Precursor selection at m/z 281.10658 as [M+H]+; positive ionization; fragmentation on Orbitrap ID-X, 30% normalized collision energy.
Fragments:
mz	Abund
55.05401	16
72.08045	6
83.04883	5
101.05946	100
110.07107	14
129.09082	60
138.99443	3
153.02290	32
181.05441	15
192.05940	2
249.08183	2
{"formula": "C12H16N4O2S", "name": "ethyl 4-(7H-purin-8-ylsulfanyl)pentanoate", "smiles": "CCOC(=O)CCC(C)Sc1nc2ncncc2[nH]1"}
